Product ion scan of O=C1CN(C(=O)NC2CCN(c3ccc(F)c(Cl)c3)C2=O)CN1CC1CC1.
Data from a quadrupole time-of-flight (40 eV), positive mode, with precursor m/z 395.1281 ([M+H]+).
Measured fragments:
+++ over 30% at m/z 212.0282, 255.0340.
++ 5 to 30% at m/z 84.0821, 158.0173, 227.0391.
+ up to 5% at m/z 156.0017, 184.0336.
CCS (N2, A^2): 201.9
